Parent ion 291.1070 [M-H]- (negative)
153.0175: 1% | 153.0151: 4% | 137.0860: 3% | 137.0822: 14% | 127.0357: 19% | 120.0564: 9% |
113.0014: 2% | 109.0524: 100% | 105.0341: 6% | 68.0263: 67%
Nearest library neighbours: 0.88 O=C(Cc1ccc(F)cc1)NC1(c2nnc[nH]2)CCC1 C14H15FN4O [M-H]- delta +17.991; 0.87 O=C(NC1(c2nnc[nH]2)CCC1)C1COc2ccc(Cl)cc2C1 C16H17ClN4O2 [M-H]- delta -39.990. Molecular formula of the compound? C14H14F2N4O. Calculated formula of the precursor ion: C14H13F2N4O-. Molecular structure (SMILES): O=C(Cc1cccc(F)c1F)NC1(c2nnc[nH]2)CCC1. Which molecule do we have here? 2-(2,3-difluorophenyl)-N-[1-(4H-1,2,4-triazol-3-yl)cyclobutyl]acetamide. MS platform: Bruker timsTOF Pro 2. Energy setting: 60 eV. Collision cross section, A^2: 168.2.
